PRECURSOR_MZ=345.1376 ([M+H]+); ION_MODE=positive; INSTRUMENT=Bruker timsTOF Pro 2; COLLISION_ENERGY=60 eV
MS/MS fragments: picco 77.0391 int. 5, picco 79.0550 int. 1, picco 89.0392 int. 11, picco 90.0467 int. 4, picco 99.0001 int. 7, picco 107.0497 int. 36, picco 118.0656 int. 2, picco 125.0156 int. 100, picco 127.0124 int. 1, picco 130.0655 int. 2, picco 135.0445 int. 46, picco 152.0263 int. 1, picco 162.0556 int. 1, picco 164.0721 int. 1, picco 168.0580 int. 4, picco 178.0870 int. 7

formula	C19H21ClN2O2
groups	carboxylic acid, tertiary amine, benzene ring, piperazine, aryl chloride
smiles	c1cc(CN2CCN(Cc3ccccc3Cl)CC2)ccc1C(=O)O
name	4-({4-[(2-chlorophenyl)methyl]piperazin-1-yl}methyl)benzoic acid
